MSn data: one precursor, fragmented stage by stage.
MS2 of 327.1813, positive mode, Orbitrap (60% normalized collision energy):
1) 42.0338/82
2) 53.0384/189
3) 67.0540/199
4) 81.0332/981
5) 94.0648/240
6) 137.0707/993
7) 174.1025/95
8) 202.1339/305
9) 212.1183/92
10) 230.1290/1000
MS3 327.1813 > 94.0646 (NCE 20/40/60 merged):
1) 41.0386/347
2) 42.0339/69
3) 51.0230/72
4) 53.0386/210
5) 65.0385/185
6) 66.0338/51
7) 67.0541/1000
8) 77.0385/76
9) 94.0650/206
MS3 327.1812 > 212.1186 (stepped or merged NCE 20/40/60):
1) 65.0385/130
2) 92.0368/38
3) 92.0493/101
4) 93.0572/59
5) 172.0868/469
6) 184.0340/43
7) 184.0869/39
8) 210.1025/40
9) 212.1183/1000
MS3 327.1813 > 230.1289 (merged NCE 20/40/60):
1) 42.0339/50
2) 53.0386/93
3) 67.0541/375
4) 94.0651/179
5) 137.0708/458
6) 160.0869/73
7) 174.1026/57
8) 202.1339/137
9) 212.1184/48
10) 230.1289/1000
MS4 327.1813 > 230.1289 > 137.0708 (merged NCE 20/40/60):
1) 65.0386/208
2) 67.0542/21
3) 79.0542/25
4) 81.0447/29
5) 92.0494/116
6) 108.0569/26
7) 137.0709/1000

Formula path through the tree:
C18H23N4O2+ -(C12H15N3O2)-> C6H8N+
C18H23N4O2+ -(C5H9NO2)-> C13H14N3+
C18H23N4O2+ -(C5H7NO)-> C13H16N3O+ -(C6H7N)-> C7H9N2O+
1. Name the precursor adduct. [M+H]+
2. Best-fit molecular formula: C18H22N4O2
3. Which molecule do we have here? 1-{5H,6H,7H-cyclopenta[c]pyridazin-3-yl}-N-[(furan-2-yl)methyl]piperidine-3-carboxamide
4. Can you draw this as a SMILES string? O=C(NCc1ccco1)C1CCCN(c2cc3c(nn2)CCC3)C1
